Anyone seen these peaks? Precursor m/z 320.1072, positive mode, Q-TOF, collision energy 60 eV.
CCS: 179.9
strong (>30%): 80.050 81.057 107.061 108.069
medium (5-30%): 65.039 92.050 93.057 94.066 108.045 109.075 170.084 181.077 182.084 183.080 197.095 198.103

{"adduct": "[M+H]+", "formula": "C15H17N3O3S", "fragments": "108.069 C6H8N2+; 107.061 C6H7N2+; 94.066 C6H8N+; 92.050 C6H6N+; 80.050 C5H6N+", "smiles": "c1nc(NS(=O)(=O)c2ccc(NC(=O)CC)cc2)ccc1C"}
